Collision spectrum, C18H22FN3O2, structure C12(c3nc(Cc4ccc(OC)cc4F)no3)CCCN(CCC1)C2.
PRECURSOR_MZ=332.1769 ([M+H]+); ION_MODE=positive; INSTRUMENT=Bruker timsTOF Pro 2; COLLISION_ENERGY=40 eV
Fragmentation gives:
124.113 11
139.056 100
208.145 13
332.177 5
Collision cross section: 188.5
